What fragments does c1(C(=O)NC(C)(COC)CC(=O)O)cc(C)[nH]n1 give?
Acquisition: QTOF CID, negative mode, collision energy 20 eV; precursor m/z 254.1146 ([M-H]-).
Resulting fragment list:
{"mzs": [124.052, 129.056, 178.099, 179.071, 194.094, 210.125, 254.115], "intensities": [1.00, 0.13, 0.02, 0.02, 0.06, 0.04, 0.49], "assignment": ["C5H6N3O-", "C6H9O3-", "C9H12N3O-", "", "C9H12N3O2-", "C10H16N3O2-", "C11H16N3O4-"]}
CCS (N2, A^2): 160.0
